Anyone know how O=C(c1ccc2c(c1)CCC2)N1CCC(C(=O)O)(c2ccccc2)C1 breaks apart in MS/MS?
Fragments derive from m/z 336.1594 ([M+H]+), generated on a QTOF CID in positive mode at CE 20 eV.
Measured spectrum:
mz,intensity,formula
145.066,100,C10H9O+
336.160,59,C21H22NO3+
290.155,14,C20H20NO+
146.097,12,C10H12N+
Ion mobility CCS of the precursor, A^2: 183.8
